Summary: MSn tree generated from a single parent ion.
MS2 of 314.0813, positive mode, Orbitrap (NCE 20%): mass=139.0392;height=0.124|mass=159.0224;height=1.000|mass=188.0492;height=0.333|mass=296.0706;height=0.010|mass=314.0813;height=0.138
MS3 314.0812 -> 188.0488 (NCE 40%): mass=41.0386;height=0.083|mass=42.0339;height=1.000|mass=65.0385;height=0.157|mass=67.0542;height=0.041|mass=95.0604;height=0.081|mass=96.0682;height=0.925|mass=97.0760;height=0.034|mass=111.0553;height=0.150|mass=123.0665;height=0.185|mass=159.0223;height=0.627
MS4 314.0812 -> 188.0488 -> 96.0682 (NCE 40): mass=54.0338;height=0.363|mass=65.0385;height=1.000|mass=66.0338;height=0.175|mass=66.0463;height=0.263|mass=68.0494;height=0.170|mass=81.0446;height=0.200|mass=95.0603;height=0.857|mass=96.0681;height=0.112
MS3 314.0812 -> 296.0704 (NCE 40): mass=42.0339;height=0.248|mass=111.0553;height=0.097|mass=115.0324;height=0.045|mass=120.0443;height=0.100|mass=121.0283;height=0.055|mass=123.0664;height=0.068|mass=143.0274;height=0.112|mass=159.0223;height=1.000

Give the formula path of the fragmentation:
C12H16N3O5S+ -(C6H6O3)-> C6H10N3O2S+ -(CH2NO2S)-> C5H8N2+
C12H16N3O5S+ -(H2O)-> C12H14N3O4S+
Q: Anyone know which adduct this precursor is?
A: [M+H]+
Q: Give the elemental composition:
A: C12H15N3O5S
Q: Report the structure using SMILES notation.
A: Cc1n[nH]c(C)c1S(=O)(=O)NCc1cc(C(=O)O)c(C)o1
